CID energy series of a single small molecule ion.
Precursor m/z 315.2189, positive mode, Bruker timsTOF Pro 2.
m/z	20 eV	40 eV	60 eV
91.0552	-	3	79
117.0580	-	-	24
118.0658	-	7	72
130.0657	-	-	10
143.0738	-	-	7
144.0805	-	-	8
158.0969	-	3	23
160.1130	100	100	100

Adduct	[M+H]+
Fragments	160.1130 C11H14N+, 158.0969 C11H12N+, 130.0657 C9H8N+, 118.0658 C8H8N+, 117.0580 C8H7N+, 91.0552 C7H7+
Formula	C18H26N4O
Smiles	n1nc(CC)oc1C(C)N(C)Cc1ccccc1N1CCCC1
